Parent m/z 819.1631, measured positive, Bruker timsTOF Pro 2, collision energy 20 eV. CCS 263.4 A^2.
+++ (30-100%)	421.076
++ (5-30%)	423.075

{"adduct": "[2M+Na]+", "neutral_mass": "398.0871", "formula": "C19H18N4O2S2"}
